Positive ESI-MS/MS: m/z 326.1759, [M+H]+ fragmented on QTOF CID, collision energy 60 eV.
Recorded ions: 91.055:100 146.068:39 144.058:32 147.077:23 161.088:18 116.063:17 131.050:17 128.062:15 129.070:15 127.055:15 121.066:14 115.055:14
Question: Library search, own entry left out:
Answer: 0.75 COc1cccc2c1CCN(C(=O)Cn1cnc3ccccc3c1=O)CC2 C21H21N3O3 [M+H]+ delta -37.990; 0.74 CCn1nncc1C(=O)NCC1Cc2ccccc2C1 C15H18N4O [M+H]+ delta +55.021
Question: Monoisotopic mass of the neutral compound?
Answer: 325.1678
Question: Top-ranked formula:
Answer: C20H23NO3
Question: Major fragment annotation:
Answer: 144.058 C10H8O+, 116.063 C9H8+, 91.055 C7H7+
Question: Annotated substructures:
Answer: amide, methoxy, benzene ring
Question: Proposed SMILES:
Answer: COc1ccc2c(c1)CCN(C(=O)C(OC)c1ccccc1)CC2
Question: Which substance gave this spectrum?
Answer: 2-methoxy-1-(7-methoxy-2,3,4,5-tetrahydro-1H-3-benzazepin-3-yl)-2-phenylethan-1-one
